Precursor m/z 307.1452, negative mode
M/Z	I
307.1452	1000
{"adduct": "[M-H]-", "candidate_formulas": "C19H20N2O2 (0.0 ppm), C14H23F3N2S (-3.0 ppm), C13H26Cl2N4 (-3.2 ppm), C14H20F4N2O (+4.2 ppm); 13 CHNOPSFCl formulas within 5 ppm", "formula": "C19H20N2O2", "precursor_ion": "C19H19N2O2-", "instrument": "Orbitrap ID-X", "collision_energy": "NCE 20%"}
